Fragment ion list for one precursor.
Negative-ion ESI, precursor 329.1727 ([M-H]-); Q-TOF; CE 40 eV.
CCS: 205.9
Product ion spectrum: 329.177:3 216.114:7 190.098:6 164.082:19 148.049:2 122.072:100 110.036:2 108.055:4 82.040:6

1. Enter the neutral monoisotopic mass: 330.1804
2. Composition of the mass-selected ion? C16H21N6O2-
3. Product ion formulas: 216.114 C12H14N3O-, 190.098 C10H12N3O-, 164.082 C8H10N3O-, 122.072 C6H8N3-, 108.055 C5H6N3-, 82.040 C3H4N3-
4. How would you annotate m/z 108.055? C5H6N3-
5. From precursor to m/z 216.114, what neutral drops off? C4H7N3O
6. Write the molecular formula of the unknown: C16H22N6O2
7. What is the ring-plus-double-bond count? 9
8. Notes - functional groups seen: amide; pyridine
9. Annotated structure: Cc1n[nH]c(C2CCC(CNc3ccc(C(=O)N(C)C)cn3)O2)n1
